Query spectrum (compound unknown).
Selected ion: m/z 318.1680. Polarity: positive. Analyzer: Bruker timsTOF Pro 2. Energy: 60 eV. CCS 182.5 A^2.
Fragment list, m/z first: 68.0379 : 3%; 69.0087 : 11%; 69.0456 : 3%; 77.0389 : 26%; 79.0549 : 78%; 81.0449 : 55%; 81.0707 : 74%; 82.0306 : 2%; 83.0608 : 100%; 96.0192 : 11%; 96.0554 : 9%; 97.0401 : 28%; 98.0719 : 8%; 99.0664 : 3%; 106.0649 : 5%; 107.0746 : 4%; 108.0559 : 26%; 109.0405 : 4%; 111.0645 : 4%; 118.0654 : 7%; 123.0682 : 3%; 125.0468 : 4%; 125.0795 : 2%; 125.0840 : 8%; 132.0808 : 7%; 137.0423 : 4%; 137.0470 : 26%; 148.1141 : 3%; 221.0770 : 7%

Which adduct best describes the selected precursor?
[M+H]+
Exact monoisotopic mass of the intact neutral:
317.1600
Precursor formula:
C14H20N7O2+
Major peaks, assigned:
137.0470 C5H5N4O+; 97.0401 C4H5N2O+; 83.0608 C4H7N2+; 81.0707 C6H9+; 81.0449 C4H5N2+; 79.0549 C6H7+; 77.0389 C6H5+; 69.0087 C2HN2O+
What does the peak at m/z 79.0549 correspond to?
C6H7+
Loss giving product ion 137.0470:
C9H15N3O
Which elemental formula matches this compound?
C14H19N7O2
Total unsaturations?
9
Which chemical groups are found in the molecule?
urea
Molecular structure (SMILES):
Cc1nc(Cn2nnc(NC(=O)NC3CC=CCC3)c2C)no1
